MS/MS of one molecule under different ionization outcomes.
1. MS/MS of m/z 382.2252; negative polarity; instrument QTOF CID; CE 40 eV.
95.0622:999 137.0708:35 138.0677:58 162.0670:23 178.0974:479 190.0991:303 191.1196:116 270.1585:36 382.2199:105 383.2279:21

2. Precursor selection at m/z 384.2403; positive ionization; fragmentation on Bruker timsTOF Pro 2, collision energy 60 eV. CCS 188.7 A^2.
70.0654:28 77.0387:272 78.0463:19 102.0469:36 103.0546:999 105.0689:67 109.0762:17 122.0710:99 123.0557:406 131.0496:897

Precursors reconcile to 383.2325 from 382.2252 as [M-H]-; 383.2330 from 384.2403 as [M+H]+.
{"formula": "C21H29N5O2", "fragments": "from the [M-H]- precursor, 191.1196 C11H15N2O-; 190.0991 C10H12N3O-; 178.0974 C9H12N3O-; 138.0677 C6H8N3O-; 95.0622 C5H7N2-", "smiles": "CCc1cc(C(=O)NC2CCN(C(=O)c3ccc(CCN(C)C)cc3)C2)[nH]n1"}
